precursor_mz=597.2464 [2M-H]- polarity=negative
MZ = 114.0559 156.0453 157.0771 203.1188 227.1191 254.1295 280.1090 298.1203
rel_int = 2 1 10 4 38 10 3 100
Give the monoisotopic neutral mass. 299.1270
What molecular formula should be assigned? C16H17N3O3
Formula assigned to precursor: C32H33N6O6-
Candidate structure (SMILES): Cc1ccccc1-n1cc(C(=O)N2CCCC2C(=O)O)cn1
What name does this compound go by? (2R)-1-[1-(2-methylphenyl)-1H-pyrazole-4-carbonyl]pyrrolidine-2-carboxylic acid
Which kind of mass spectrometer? Bruker timsTOF Pro 2
Energy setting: stepped 20/40/60 eV
CCS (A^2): 231.6
